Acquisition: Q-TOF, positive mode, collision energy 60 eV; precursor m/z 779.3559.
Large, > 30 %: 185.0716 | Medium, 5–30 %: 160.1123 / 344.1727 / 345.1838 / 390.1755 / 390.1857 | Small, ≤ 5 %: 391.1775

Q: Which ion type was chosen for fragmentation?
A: [2M+H]+
Q: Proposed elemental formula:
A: C23H23N3O3
Q: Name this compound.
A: 1-[4-(5-methyl-1H-pyrazol-1-yl)benzoyl]-4-phenylpiperidine-4-carboxylic acid
Q: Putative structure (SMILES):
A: Cc1ccnn1-c1ccc(C(=O)N2CCC(C(=O)O)(c3ccccc3)CC2)cc1
